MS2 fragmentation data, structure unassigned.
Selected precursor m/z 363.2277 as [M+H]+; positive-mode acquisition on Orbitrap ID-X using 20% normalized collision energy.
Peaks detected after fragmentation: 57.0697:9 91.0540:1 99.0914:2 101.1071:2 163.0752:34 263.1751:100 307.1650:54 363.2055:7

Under [M+H]+, neutral M equals 363.2277 - 1.0073 = 362.2204 Da.
Searched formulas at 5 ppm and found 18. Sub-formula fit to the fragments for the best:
C20H30N2O4 -0.4 ppm, 100%
C13H30N8O2S -2.3 ppm, 83%
C14H31N6O3P +2.5 ppm, 83%
Note: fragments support C20H30N2O4 best. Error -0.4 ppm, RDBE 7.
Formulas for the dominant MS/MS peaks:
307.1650 C16H23N2O4+, loss of butene (C4H8)
263.1751 C15H23N2O2+, loss of a Boc group, as isobutene + CO2 (C5H8O2)
163.0752 C10H11O2+, loss of C10H20N2O2
57.0697 C4H9+, loss of C16H22N2O4; butyl cation
Annotated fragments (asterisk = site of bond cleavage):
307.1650 *OC(=O)N1CCN(Cc2ccc(CC(=O)OC)cc2)CC1C
263.1751 *N1CCN(Cc2ccc(CC(=O)OC)cc2)CC1C
163.0752 *Cc1ccc(CC(=O)OC)cc1
57.0697 *C(C)(C)C
Pretty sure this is COC(=O)Cc1ccc(CN2CCN(C(=O)OC(C)(C)C)C(C)C2)cc1 - formula checks out as C20H30N2O4.
Because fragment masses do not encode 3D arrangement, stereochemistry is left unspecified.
